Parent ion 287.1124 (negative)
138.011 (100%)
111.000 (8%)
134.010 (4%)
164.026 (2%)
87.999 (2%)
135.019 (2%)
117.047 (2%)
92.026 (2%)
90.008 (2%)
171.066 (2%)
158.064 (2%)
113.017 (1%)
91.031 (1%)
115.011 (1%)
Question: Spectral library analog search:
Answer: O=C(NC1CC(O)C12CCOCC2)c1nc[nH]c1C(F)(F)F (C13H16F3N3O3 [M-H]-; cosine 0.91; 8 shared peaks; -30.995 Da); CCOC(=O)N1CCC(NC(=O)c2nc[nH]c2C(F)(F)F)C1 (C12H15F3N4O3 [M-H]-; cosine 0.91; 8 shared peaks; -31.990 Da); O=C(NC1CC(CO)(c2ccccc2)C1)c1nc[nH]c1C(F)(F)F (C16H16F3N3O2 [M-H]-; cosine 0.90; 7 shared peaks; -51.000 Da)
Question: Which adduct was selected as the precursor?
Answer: [M-H]-
Question: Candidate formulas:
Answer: C12H15F3N4O (-0.4 ppm), C10H12N10O (+0.4 ppm), C7H21FN6OS2 (-1.9 ppm), C11H22F2O4S (-3.5 ppm), C14H16N4O3 (-8.9 ppm); 34 CHNOPSFCl formulas within 10 ppm
Question: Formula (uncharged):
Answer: C12H15F3N4O
Question: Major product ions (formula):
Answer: 138.011 C5HFN3O-; 134.010 C4HF3N2-
Question: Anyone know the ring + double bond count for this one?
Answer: 6
Question: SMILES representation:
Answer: O=C(NC1CCN(C2CC2)C1)c1nc[nH]c1C(F)(F)F
Question: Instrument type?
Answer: Bruker timsTOF Pro 2
Question: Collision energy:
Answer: 60 eV
Question: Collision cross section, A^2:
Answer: 168.7
